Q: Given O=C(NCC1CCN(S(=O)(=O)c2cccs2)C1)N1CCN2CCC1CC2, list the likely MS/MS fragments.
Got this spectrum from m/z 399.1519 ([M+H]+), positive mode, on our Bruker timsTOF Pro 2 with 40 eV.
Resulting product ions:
peak_mz  Intensity
72.082  48
82.066  29
84.082  84
98.098  17
99.092  14
127.124  100
146.958  10
153.103  5
228.016  7
247.057  7
273.037  17
399.153  52
CCS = 187.7
